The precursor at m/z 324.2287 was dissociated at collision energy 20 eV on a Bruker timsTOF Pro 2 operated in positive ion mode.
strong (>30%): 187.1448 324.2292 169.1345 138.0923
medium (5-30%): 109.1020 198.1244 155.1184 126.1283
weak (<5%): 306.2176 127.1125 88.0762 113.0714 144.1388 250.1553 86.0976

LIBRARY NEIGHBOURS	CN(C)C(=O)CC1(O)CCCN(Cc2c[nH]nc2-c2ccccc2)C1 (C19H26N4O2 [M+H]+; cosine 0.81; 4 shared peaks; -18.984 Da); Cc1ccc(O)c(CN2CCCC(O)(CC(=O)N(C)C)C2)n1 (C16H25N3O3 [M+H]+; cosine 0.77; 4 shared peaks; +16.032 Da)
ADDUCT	[M+H]+
CANDIDATE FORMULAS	C10H29N9OS (-0.5 ppm), C17H29N3O3 (+1.6 ppm), C15H31F2N3S (+2.3 ppm), C17H29F4N (-6.8 ppm), C12H27F2N7O (-9.6 ppm); 16 CHNOPSFCl formulas within 10 ppm
FORMULA	C17H29N3O3
GROUPS	lactam; urea
SMILES	CC1(C)CC(NC(=O)NC23CCCCC2NC(=O)C3)C(C)(C)O1
